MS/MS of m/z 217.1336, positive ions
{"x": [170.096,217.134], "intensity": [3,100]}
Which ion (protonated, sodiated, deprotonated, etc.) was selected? [M+H]+. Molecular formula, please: C13H16N2O. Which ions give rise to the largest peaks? 170.096 C12H12N+. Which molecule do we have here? 6-Methylspiro[indoline-3,4'-piperidin]-2-one. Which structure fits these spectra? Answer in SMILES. Cc1ccc2c(c1)NC(=O)C21CCNCC1. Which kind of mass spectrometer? Orbitrap ID-X. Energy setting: 20% (normalized).
